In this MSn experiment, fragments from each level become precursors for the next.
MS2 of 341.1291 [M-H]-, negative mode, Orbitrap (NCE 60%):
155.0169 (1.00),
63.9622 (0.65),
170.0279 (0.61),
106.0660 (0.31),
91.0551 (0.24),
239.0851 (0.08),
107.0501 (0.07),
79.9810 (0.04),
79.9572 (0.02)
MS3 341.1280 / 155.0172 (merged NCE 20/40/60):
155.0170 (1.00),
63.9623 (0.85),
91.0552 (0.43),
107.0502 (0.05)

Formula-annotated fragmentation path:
C14H21N4O4S-, minus C7H14N4O2 gives C7H7O2S-
Q: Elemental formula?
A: C14H22N4O4S
Q: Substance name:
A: Tame
Q: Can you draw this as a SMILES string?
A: COC(=O)C(CCCN=C(N)N)NS(=O)(=O)c1ccc(C)cc1
